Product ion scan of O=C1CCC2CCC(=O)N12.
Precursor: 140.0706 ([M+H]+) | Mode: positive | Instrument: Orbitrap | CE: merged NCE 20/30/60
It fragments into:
mzs: [41.0385, 53.0384, 55.0177, 69.0696, 84.0441, 97.0645, 122.0598, 140.0703]
intensities: [0.08, 0.10, 0.27, 0.11, 0.09, 0.15, 0.18, 1.00]
label: ["C3H5+", "C4H5+", "C3H3O+", "C5H9+", "C4H6NO+", "C6H9O+", "C7H8NO+", "C7H10NO2+"]
